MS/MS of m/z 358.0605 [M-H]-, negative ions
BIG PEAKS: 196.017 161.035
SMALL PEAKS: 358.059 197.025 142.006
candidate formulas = C17H14ClN3O4 (+1.4 ppm), C7H17F4N5O3S2 (-8.7 ppm), C7H17ClF3N5O4S (+10.0 ppm); 121 CHNOPSFCl formulas within 10 ppm
formula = C17H14ClN3O4
groups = amide, phenol, benzene ring, aryl chloride
name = N-(3-chloro-2-hydroxyphenyl)-3-(1,4-dioxo-1,2,3,4-tetrahydrophthalazin-2-yl)propanamide
smiles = O=C(CCn1[nH]c(=O)c2ccccc2c1=O)Nc1cccc(Cl)c1O
instrument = Bruker timsTOF Pro 2
collision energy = 20 eV
ccs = 178.3
